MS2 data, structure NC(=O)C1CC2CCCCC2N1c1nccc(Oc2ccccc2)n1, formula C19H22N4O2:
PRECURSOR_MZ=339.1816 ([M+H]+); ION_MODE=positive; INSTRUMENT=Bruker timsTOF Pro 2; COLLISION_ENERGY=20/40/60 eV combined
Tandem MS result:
77.039:4[C6H5+] 79.054:11[C6H7+] 81.070:18[C6H9+] 171.056:12[C10H7N2O+] 188.082:6[C10H10N3O+] 200.082:10[C11H10N3O+] 214.098:19[C12H12N3O+] 226.098:2[C13H12N3O+] 252.113:6[C15H14N3O+] 294.161:100[C18H20N3O+] 322.155:9[C19H20N3O2+] 339.182:38[C19H23N4O2+]
